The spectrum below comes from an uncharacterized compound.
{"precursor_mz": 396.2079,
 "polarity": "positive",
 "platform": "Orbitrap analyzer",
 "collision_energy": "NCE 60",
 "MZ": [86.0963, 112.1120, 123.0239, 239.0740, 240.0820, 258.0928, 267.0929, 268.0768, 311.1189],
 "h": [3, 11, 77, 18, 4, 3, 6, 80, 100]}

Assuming [M+H]+, subtracting the adduct gives 396.2079 - 1.0073 = 395.2006 Da for the neutral.
formula_candidates=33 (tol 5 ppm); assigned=C23H26FN3O2; error=-0.7 ppm; rdbe=12
Fragment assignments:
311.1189 C18H16FN2O2+, loss of piperidine (C5H11N)
268.0768 C16H11FNO2+, loss of C7H16N2
267.0929 C16H12FN2O+, loss of C7H15NO
240.0820 C15H11FNO+, loss of C8H16N2O
239.0740 C15H10FNO+, loss of C8H17N2O
123.0239 C7H4FO+, loss of C16H23N3O
112.1120 C7H14N+, loss of C16H13FN2O2
86.0963 C5H12N+, loss of C18H15FN2O2
Record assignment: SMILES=c12cc(C(=O)NCCN3CCCCC3)ccc1CCN2C(=O)c1ccc(F)cc1; formula=C23H26FN3O2
